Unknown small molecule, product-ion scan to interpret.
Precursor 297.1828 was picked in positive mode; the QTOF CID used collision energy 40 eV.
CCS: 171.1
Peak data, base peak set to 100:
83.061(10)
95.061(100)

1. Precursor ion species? [M+H]+
2. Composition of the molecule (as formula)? C16H20N6
3. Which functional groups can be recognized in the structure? secondary amine, nitrile, pyridine, piperidine, imidazole
4. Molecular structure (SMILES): Cn1cncc1CNC1CCN(c2ccc(C#N)cn2)CC1
